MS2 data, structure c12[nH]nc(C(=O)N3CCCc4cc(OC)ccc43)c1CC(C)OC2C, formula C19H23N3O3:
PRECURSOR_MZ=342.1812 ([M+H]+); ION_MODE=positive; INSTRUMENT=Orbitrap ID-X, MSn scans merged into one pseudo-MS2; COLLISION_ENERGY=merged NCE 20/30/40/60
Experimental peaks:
strong (>30%): 67.0178 [C4H3O+] 135.0552 [C7H7N2O+] 153.0658 [C7H9N2O2+] 179.0816 [C9H11N2O2+] 197.0920
medium (5-30%): 53.0386 [C4H5+] 80.0494 93.0572 [C6H7N+] 95.0491 136.0756 [C8H10NO+] 164.1070 [C10H14NO+] 342.1811 [C19H24N3O3+]
